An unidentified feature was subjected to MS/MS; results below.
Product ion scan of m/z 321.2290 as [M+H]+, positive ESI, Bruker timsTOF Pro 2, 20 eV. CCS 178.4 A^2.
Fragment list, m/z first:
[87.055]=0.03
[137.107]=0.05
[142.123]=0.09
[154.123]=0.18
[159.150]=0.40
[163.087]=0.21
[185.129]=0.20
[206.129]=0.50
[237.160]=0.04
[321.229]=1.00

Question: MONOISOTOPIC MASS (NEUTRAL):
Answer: 320.2212
Question: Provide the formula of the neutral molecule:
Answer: C17H28N4O2
Question: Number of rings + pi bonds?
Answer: 6
Question: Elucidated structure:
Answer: CCC(NC(=O)NCCN1CC(C)OC(C)C1)c1ccncc1
Question: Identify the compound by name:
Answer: 3-[2-(2,6-dimethylmorpholin-4-yl)ethyl]-1-[1-(pyridin-4-yl)propyl]urea
